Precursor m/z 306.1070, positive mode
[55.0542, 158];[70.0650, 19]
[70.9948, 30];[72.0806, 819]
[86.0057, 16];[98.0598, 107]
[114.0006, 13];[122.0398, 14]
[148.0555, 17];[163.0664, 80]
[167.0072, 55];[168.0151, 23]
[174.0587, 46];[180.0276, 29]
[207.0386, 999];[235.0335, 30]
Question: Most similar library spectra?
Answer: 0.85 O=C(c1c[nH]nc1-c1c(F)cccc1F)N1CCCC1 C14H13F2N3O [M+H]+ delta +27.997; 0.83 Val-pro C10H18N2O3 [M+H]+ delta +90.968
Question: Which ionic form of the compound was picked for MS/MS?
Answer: [M+H]+
Question: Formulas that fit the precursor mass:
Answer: C15H16FN3OS (-0.3 ppm), C14H18ClF2NO2 (+1.0 ppm), C12H14F3N3O3 (+3.3 ppm); 21 CHNOPSFCl formulas within 5 ppm
Question: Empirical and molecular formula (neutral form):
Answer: C15H16FN3OS
Question: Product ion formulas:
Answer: 207.0386 C10H8FN2S+, 72.0806 C4H10N+, 55.0542 C4H7+
Question: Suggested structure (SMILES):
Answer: C1CCCN1C(=O)Cc1csc(Nc2ccc(F)cc2)n1
Question: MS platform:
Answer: Orbitrap ID-X
Question: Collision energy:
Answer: NCE 60%
